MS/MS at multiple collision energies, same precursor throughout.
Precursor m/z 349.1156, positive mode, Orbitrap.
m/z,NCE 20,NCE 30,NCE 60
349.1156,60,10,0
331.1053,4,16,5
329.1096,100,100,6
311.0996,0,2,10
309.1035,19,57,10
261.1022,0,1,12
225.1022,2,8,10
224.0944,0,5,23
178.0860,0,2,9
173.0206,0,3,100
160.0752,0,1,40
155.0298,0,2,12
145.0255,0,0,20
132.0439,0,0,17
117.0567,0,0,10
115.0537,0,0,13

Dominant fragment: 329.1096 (C18H15F2N2O2+) at low energy, 173.0206 (C8H4F3O+) at high energy.
1. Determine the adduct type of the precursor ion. [M+H]+
2. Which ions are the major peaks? 331.1053 C18H14F3N2O+; 329.1096 C18H15F2N2O2+; 309.1035 C18H14FN2O2+; 261.1022 C17H13N2O+; 224.0944 C14H12N2O+; 173.0206 C8H4F3O+; 160.0752 C10H10NO+; 155.0298 C8H5F2O+
3. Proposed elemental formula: C18H15F3N2O2
4. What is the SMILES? O=C(Nc1cccc(N2CCCC2=O)c1)c1ccc(C(F)(F)F)cc1
